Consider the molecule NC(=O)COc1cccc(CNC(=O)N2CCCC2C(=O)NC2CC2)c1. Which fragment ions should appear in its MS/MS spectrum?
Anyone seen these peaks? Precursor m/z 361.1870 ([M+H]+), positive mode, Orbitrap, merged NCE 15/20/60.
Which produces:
≤ 5 % at m/z 181.097 [C9H13N2O2+]	304.129 [C15H18N3O4+].
5–30 % at m/z 276.134 [C14H18N3O3+].
> 30 % at m/z 70.065 [C4H8N+]	155.117 [C8H15N2O+].
